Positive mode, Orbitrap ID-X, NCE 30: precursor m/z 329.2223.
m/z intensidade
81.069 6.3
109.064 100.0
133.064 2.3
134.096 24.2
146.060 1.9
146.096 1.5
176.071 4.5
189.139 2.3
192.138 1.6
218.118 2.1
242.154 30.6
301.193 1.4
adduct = [M+H]+
candidate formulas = C20H28N2O2 (-0.2 ppm), C17H29FN2O3 (-3.6 ppm), C15H28F4N2O (+3.8 ppm); 11 CHNOPSFCl formulas within 5 ppm
formula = C20H28N2O2
fragments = 242.154 C16H20NO+, 176.071 C10H10NO2+, 134.096 C9H12N+, 109.064 C7H9O+, 81.069 C6H9+
smiles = Cc1cccc(C(CNC(=O)C2C3CCCC32)N2CCOCC2)c1
